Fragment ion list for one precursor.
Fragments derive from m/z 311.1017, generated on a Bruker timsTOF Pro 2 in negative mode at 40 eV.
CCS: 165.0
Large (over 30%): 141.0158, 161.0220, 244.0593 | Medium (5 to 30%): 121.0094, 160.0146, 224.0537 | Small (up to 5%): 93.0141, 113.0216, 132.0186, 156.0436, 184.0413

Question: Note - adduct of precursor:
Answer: [M-H]-
Question: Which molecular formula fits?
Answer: C15H15F3N2O2
Question: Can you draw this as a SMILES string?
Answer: C(=O)(NCC(C)C#N)c1cc(C(F)(F)F)ccc1OCC=C
